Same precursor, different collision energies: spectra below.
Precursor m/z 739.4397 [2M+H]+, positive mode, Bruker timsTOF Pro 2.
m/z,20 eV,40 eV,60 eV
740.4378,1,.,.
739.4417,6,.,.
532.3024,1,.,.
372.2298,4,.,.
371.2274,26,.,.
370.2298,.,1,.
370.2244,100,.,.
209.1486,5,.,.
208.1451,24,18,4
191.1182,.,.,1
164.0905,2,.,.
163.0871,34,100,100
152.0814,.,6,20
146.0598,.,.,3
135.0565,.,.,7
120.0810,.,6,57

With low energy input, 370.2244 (C20H28N5O2+) is the prominent product ion; with high energy input, 163.0871 (C9H11N2O+) is.
Q: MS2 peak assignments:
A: 370.2244 C20H28N5O2+, 208.1451 C11H18N3O+, 163.0871 C9H11N2O+, 152.0814 C7H10N3O+, 120.0810 C8H10N+
Q: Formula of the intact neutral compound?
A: C20H27N5O2
Q: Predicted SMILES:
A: CC(NC(=O)c1cc(C2CC2)nn1C(C)(C)C)c1ccc(NC(N)=O)cc1
